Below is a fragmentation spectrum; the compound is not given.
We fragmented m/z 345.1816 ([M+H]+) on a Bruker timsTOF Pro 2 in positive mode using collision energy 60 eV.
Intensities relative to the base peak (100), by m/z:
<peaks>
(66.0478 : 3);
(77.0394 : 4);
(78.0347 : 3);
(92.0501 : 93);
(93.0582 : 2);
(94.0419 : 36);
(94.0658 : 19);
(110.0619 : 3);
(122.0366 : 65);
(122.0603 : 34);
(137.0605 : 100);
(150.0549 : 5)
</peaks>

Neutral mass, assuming [M+H]+: 345.1816 - 1.0073 = 344.1743 Da.
Accurate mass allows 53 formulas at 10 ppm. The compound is C19H24N2O4 (+2.1 ppm, 9 rings plus double bonds).
Interpreting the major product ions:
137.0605 C8H9O2+, loss of C11H16N2O2
122.0603 C7H8NO+, loss of C12H17NO3
122.0366 C7H6O2+, loss of C12H19N2O2
94.0419 C6H6O+, loss of C13H19N2O3
92.0501 C6H6N+, loss of C13H19NO4
Structure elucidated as CCCOc1ccc(CNC(=O)Cn2cccc(C)c2=O)cc1OC; its formula is C19H24N2O4.
